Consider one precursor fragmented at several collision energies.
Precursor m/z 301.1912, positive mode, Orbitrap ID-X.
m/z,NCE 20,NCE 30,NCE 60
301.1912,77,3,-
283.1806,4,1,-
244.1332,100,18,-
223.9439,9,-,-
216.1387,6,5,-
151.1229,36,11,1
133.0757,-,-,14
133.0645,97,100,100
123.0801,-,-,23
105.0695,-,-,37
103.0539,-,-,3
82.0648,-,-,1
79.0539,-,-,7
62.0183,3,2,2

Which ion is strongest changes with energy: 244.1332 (C15H18NO2+) at the low end, 133.0645 (C9H9O+) at the high end.
Adduct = [M+H]+
Fragments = 244.1332 C15H18NO2+; 151.1229 C9H15N2+; 133.0757 C8H9N2+; 133.0645 C9H9O+; 123.0801 C8H11O+; 105.0695 C8H9+
Formula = C18H24N2O2
Smiles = C1CCN(C(=O)c2cc(C)cc(C)c2)CC1C(=O)NC1CC1
